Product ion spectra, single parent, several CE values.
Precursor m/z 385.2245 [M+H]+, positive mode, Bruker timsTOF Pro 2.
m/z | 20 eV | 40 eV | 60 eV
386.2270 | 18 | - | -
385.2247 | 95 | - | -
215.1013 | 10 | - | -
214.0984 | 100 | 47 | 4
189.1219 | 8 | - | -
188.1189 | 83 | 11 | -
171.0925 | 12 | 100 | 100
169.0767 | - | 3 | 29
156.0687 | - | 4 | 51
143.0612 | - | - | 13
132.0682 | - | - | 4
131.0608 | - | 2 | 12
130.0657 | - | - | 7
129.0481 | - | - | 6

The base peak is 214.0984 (C12H12N3O+) when the collision energy is low and 171.0925 (C11H11N2+) when it is high.
Fragment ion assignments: 214.0984 C12H12N3O+, 188.1189 C11H14N3+, 171.0925 C11H11N2+, 169.0767 C11H9N2+, 156.0687 C10H8N2+, 143.0612 C9H7N2+, 131.0608 C8H7N2+. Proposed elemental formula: C21H28N4O3. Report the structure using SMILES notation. CC(NC(=O)NCc1nc2ccccc2n1C1CC1)C1CC(C(=O)O)C1(C)C.
